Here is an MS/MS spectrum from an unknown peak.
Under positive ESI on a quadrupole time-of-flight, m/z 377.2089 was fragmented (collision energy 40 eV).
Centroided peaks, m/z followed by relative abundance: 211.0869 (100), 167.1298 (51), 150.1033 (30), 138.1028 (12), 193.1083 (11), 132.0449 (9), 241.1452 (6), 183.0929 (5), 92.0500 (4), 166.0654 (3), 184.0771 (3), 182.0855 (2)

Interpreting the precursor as [M+H]+ gives M = 377.2089 - 1.0073, i.e. 376.2016 Da.
Considering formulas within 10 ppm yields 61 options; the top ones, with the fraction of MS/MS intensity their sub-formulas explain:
C21H24N6O +1.2 ppm, 100%
C18H25FN6O2 -1.8 ppm, 100%
C19H29N4O2P -3.2 ppm, 100%
C16H24F4N6 +4.7 ppm, 94%
Parsimony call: C21H24N6O (+1.2 ppm, RDBE 13) beats C18H25FN6O2, which covers the fragments equally but needs more heteroatom kinds.
Fragment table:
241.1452 C14H17N4+, loss of C7H8N2O
211.0869 C13H11N2O+, loss of C8H14N4
193.1083 C9H13N4O+, loss of C12H12N2
167.1298 C8H15N4+, loss of C13H10N2O
150.1033 C8H12N3+, loss of C13H13N3O
138.1028 C7H12N3+, loss of C14H13N3O
132.0449 C8H6NO+, loss of C13H19N5
Annotation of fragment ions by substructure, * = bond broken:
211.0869 *C(=O)c1ccccc1NCc1cccnc1
193.1083 *C(=O)NCCc1nnc2n1CCCC2
167.1298 *NCCc1nnc2n1CCCC2
150.1033 *CCc1nnc2n1CCCC2
Hence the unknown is O=C(NCCc1nnc2n1CCCC2)c1ccccc1NCc1cccnc1, corresponding to C21H24N6O.
